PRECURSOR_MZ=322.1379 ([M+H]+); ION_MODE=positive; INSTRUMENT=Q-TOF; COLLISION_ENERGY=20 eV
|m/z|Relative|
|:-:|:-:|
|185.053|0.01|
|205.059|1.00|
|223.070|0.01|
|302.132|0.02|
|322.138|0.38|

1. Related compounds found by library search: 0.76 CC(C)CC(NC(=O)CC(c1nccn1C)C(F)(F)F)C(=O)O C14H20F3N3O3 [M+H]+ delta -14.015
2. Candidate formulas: C13H18F3N3O3 (+1.9 ppm), C7H19F3N7O2P (+5.1 ppm), C8H21F2N5O4S (+7.4 ppm); 42 CHNOPSFCl formulas within 10 ppm
3. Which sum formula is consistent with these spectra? C13H18F3N3O3
4. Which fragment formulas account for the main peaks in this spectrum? 205.059 C8H8F3N2O+
5. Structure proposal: CCCC(NC(=O)CC(c1nccn1C)C(F)(F)F)C(=O)O
